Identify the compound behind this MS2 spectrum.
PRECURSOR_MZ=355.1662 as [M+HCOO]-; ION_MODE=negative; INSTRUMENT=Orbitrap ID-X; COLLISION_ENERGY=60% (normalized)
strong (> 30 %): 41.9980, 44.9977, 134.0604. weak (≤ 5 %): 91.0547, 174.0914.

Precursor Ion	C20H23N2O4-
Fragments	41.9980 CNO-
Diagnostic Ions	41.9980 = cyanate
Formula	C19H22N2O2
Smiles	Cc1ccccc1C(=O)NCC(C)NC(=O)c1ccccc1C
